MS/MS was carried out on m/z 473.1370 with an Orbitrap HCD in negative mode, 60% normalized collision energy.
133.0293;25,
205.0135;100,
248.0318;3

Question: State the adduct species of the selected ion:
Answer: [M+Cl]-
Question: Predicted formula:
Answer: C25H26O7
Question: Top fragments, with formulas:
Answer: 248.0318 C12H8O6-, 133.0293 C8H5O2-
Question: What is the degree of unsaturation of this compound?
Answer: 13
Question: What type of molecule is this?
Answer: Lipids and lipid-like molecules > Fatty Acyls > Fatty acid esters
Question: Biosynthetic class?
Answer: Shikimates and Phenylpropanoids; Lignans
Question: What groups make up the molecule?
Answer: ester; lactone; phenol; methoxy; benzene ring; prenyl
Question: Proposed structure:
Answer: COC(=O)C1(Cc2ccc(O)c(CC=C(C)C)c2)OC(=O)C(OC)=C1c1ccc(O)cc1
Question: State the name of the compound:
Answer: 2-O-methylbutyrolactone I
Question: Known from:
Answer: Aspergillus flavipes
